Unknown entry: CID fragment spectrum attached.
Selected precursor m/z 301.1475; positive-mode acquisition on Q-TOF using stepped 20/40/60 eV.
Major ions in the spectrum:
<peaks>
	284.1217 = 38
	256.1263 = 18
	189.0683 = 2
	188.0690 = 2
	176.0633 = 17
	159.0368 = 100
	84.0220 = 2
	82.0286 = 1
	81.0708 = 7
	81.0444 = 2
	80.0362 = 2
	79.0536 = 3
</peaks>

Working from [M+H]+: M = 301.1475 - 1.0073 = 300.1402 Da.
Of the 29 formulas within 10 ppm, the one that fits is C13H18F2N4O2 (+1.5 ppm, RDBE 6).
Explained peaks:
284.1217 C13H16F2N3O2+, loss of ammonia (H3N)
256.1263 C12H16F2N3O+, loss of formamide (or NH3 + CO) (CH3NO)
176.0633 C6H8F2N3O+, loss of C7H11NO
159.0368 C6H5F2N2O+, loss of C7H14N2O
81.0708 C6H9+, loss of C7H10F2N4O2
79.0536 C6H7+, loss of C7H12F2N4O2
Substructures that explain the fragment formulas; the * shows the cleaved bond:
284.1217 *C(=O)C1(CNC(=O)c2cc(C(F)F)n(C)n2)CCCC1
256.1263 *C1(CNC(=O)c2cc(C(F)F)n(C)n2)CCCC1
176.0633 *NC(=O)c1cc(C(F)F)n(C)n1
159.0368 *C(=O)c1cc(C(F)F)n(C)n1
This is N-[(1-carbamoylcyclopentyl)methyl]-5-(difluoromethyl)-1-methyl-1H-pyrazole-3-carboxamide (C13H18F2N4O2): Cn1nc(C(=O)NCC2(C(N)=O)CCCC2)cc1C(F)F
